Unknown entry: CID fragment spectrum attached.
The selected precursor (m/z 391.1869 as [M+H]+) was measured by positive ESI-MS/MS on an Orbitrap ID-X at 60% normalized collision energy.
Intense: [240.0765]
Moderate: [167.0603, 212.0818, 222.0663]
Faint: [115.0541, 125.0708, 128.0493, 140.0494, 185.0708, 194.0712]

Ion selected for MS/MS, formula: C21H23N6O2+
What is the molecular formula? C21H22N6O2
Contained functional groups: amide; urea; benzene ring; piperidine; pyrazole; pyrimidine
Q: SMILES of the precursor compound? O=C(c1cnn2c(-c3ccccc3)ccnc12)N1CCC(N2CCNC2=O)CC1
